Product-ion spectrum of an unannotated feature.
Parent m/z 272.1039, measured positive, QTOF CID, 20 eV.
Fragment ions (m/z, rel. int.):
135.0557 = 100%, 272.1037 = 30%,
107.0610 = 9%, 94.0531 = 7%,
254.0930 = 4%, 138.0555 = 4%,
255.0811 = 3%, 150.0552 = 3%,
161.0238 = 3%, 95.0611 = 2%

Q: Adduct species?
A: [M+H]+
Q: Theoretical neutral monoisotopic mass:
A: 271.0957
Q: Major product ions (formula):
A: 254.0930 C14H12N3O2+; 138.0555 C7H8NO2+; 135.0557 C7H7N2O+; 107.0610 C6H7N2+; 94.0531 C5H6N2+
Q: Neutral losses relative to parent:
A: H2O (water) to 254.0930
Q: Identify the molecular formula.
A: C14H13N3O3
Q: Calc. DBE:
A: 10
Q: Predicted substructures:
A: amide, benzene ring, pyridine
Q: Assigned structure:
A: NC(=O)c1ccc(OCC(=O)Nc2ccccn2)cc1
